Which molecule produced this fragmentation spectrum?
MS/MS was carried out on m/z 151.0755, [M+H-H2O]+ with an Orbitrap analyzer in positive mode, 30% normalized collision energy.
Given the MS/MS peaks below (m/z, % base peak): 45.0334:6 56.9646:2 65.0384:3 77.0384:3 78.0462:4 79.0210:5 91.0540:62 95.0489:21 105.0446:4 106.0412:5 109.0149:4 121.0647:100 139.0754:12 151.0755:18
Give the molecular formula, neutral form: C9H12O3. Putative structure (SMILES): COc1ccc(CO)c(OC)c1. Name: 2,4-Dimethoxybenzyl alcohol.
